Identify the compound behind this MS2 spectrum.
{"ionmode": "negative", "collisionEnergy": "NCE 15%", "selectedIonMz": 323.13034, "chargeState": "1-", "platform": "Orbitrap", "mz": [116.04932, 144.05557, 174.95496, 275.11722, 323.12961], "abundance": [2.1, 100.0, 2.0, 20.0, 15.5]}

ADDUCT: [M-H]-
FORMULA: C18H17FN4O
SMILES: C(CNC(=O)c1cccc(C)c1F)n1cc(-c2ccccc2)nn1
